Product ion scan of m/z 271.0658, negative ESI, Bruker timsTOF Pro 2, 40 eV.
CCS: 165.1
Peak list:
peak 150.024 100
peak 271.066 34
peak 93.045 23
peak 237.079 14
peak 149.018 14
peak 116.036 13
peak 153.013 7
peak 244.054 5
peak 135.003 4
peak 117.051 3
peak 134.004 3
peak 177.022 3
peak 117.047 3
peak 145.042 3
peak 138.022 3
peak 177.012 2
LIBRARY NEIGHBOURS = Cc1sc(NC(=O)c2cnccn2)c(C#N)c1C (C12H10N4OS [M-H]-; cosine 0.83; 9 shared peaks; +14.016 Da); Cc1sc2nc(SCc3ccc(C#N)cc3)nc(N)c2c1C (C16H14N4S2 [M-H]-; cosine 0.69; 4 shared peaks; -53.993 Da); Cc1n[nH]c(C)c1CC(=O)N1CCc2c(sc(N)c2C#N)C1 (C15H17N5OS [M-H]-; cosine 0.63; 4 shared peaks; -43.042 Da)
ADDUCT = [M-H]-
FORMULA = C13H12N4OS
FRAGMENTS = 244.054 C12H10N3OS-, 150.024 C7H6N2S-, 149.018 C7H5N2S-, 135.003 C6H3N2S-, 93.045 C5H5N2-
SMILES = Cc1cnc(C(=O)Nc2sc(C)c(C)c2C#N)cn1
